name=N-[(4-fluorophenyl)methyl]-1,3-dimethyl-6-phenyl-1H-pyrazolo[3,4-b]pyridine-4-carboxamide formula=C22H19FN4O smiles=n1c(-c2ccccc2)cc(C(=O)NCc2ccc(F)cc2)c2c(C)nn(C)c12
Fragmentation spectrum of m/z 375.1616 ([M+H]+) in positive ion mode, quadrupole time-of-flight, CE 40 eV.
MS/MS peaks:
big peaks at m/z 109.0450 [C7H6F+] / 224.1186 [C14H14N3+] / 375.1615 [C22H20FN4O+].
mid-size peaks at m/z 222.1029 [C14H12N3+] / 223.1098 / 240.1133.
small peaks at m/z 83.0291 / 208.0866 [C13H10N3+] / 250.0972 [C15H12N3O+] / 267.1244 [C15H15N4O+] / 279.1239 [C16H15N4O+] / 355.1563 [C22H19N4O+] / 373.1462.
Ion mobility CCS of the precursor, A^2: 196.1
